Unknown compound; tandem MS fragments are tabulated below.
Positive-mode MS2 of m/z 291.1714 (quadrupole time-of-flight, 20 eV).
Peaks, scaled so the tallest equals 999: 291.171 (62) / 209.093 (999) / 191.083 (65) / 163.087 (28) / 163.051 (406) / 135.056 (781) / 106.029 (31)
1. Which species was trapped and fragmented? [M+H]+
2. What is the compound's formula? C16H22N2O3
3. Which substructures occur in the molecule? ester; amide; pyridine
4. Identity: ethyl 2-[N-cyclohexyl-1-(pyridin-2-yl)formamido]acetate
5. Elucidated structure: CCOC(=O)CN(C(=O)c1ccccn1)C1CCCCC1
